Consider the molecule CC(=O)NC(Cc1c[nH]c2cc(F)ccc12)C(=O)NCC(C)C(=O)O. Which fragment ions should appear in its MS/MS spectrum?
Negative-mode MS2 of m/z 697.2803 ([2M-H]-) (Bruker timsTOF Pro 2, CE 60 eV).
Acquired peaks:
LARGE (30-100%) | 262.100 [C13H13FN3O2-],348.136 [C17H19FN3O4-],115.051 [C4H7N2O2-],201.088 [C8H13N2O4-]
MEDIUM (5-30%) | 102.055 [C4H8NO2-],134.041 [C8H5FN-],203.062 [C11H8FN2O-],97.040 [C4H5N2O-]
